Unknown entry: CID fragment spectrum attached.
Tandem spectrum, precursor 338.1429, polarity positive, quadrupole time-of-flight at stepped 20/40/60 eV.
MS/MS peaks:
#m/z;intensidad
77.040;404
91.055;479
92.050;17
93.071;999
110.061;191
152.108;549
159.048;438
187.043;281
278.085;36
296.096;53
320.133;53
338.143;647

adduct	[M+H]+
formula	C17H23NO4S
smiles	CCCOc1ccccc1NC(=O)C1CC12CCS(=O)(=O)CC2
